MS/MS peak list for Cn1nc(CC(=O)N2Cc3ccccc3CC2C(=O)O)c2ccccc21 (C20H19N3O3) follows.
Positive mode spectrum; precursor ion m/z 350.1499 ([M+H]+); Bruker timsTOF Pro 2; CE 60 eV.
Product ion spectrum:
peak_mz=91.0547, h=30, ann=C7H7+ | peak_mz=103.0555, h=2, ann=C8H7+ | peak_mz=105.0705, h=5, ann=C8H9+
peak_mz=115.0546, h=6, ann=C9H7+ | peak_mz=117.0577, h=15, ann=C8H7N+ | peak_mz=118.0654, h=31, ann=C8H8N+
peak_mz=130.0657, h=36, ann=C9H8N+ | peak_mz=132.0811, h=40, ann=C9H10N+ | peak_mz=145.0763, h=100, ann=C9H9N2+
